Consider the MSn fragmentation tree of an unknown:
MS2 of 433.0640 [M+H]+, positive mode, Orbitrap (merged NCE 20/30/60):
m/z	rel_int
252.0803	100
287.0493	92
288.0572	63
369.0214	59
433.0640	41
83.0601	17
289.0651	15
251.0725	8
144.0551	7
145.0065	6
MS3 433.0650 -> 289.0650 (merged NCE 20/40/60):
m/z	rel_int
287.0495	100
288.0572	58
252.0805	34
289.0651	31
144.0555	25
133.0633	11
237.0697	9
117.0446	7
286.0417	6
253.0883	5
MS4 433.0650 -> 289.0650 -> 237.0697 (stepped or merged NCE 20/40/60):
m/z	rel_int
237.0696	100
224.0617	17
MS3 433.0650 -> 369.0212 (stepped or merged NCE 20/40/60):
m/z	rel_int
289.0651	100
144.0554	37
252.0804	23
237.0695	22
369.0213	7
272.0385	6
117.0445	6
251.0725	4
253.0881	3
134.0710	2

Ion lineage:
C18H15ClFN6O2S+ -(C4H4N2O2S)-> C14H11ClFN4+ -(ClH3N)-> C14H8FN3+
Best-fit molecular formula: C18H14ClFN6O2S. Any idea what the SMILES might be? Cn1cc(S(=O)(=O)Nc2nc3ccccc3nc2Nc2ccc(F)c(Cl)c2)cn1.
